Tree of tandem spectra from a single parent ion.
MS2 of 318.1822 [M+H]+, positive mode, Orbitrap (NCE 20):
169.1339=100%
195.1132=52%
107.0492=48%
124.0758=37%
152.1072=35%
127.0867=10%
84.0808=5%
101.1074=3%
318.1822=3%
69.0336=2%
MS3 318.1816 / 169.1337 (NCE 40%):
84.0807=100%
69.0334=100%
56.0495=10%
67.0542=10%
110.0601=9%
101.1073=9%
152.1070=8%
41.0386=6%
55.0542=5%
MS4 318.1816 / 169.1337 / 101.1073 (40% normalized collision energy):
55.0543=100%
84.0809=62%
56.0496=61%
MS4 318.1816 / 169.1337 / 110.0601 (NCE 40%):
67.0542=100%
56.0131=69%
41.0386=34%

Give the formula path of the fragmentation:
C17H24N3O3+, minus C8H7NO2 gives C9H17N2O+, minus C4H4O gives C5H13N2+
C17H24N3O3+, minus C8H7NO2 gives C9H17N2O+, minus C3H9N gives C6H8NO+
Formula	C17H23N3O3
Smiles	O=C(NCc1cccc(O)c1)NC1CCN(C(=O)C2CC2)CC1
